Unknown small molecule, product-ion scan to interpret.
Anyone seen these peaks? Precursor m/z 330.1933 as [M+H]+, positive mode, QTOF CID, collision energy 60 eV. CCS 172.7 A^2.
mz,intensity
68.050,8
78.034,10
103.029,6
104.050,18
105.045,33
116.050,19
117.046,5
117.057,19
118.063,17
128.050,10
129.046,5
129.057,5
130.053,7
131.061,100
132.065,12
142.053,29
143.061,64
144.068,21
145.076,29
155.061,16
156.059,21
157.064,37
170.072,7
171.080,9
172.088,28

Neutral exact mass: 329.1852
Give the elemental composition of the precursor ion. C17H24N5O2+
Write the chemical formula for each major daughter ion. 143.061 C9H7N2+; 131.061 C8H7N2+; 105.045 C6H5N2+
Any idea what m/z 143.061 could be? C9H7N2+
Q: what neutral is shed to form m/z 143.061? C8H17N3O2
Formula: C17H23N5O2
What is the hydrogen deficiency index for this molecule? 9
functional_groups: amide, alcohol, tertiary amine, pyridine, piperidine, pyrazole
Structure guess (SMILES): Cn1cc(CN2CCCC(O)(CC(N)=O)C2)c(-c2cccnc2)n1
